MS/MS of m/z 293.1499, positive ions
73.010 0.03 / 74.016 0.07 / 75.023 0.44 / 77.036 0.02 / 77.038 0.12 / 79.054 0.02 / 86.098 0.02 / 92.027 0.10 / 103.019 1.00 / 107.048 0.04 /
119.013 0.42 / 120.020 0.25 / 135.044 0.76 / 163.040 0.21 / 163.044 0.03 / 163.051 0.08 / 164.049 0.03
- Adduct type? [M+H]+
- Neutral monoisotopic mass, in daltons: 292.1423
- Formulas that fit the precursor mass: C15H20N2O4 (+1.1 ppm), C15H20F4O (-8.2 ppm), C13H19F3N2O2 (+9.5 ppm); 23 CHNOPSFCl formulas within 10 ppm
- Provide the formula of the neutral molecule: C15H20N2O4
- Molecular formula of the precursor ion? C15H21N2O4+
- Determine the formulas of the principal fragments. 135.044 C8H7O2+; 103.019 C7H3O+; 75.023 C6H3+
- Which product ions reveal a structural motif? 77.038 = phenyl
- Substructures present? ester, amide, methoxy, benzene ring
- Name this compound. methyl 4-{[1-(propylcarbamoyl)ethyl]carbamoyl}benzoate
- Structure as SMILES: CCCNC(=O)C(C)NC(=O)c1ccc(C(=O)OC)cc1
- Instrument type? Bruker timsTOF Pro 2
- Collision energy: 60 eV
- Collision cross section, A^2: 174.7
